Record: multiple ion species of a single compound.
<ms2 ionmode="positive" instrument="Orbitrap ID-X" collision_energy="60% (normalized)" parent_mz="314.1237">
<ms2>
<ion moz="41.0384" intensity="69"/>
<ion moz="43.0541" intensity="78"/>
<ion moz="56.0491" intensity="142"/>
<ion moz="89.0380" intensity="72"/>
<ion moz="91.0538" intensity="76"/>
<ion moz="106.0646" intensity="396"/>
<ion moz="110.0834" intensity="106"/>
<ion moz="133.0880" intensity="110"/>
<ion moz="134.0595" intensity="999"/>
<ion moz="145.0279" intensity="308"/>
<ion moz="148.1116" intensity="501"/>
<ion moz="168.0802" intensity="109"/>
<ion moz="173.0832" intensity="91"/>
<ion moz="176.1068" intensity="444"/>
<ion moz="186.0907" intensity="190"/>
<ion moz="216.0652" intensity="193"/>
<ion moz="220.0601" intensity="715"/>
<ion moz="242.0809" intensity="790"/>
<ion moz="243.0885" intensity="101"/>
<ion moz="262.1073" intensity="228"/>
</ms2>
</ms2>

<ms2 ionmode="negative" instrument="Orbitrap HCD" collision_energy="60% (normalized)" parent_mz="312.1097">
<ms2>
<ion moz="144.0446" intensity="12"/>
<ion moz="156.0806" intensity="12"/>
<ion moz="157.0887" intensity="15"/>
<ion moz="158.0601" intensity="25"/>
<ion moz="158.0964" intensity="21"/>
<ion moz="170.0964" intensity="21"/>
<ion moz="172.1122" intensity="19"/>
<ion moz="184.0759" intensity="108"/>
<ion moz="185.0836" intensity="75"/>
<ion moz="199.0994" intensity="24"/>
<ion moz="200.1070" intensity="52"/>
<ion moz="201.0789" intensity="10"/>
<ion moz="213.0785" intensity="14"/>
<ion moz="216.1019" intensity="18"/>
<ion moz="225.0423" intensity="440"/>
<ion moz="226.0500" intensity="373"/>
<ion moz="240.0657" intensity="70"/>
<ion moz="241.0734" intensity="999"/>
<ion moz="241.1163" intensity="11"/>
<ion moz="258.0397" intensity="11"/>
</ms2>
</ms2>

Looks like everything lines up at 313.1164 from 314.1237 as [M+H]+; 313.1170 from 312.1097 as [M-H]- neutral.
Formula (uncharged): C15H15N5O3. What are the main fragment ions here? from the [M+H]+ precursor, 242.0809 C14H12NO3+; 186.0907 C12H12NO+; 176.1068 C11H14NO+; 168.0802 C12H10N+; 43.0541 C3H7+. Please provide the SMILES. CC(C)c1ccc2c(c1)c(O)c(C(=O)c1nn[nH]n1)c(=O)n2C. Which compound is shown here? 4-hydroxy-6-isopropyl-1-methyl-3-(1H-tetraazol-5-ylcarbonyl)-2(1H)-quinolinone.
